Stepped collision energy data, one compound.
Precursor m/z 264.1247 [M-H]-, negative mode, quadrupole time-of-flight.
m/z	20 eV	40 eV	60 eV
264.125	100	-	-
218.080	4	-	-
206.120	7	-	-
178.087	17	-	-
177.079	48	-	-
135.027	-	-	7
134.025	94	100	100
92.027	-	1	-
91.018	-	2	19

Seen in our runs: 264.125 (C14H18NO4-) tops the low-energy scan, 134.025 (C7H4NO2-) tops the high-energy scan.
Peak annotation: 178.087 C10H12NO2-, 177.079 C10H11NO2-, 134.025 C7H4NO2-, 91.018 C6H3O-. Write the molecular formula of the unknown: C14H19NO4. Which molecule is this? ethyl 2-[3-(2-methylpropanamido)phenoxy]acetate. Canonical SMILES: CCOC(=O)COc1cccc(NC(=O)C(C)C)c1.
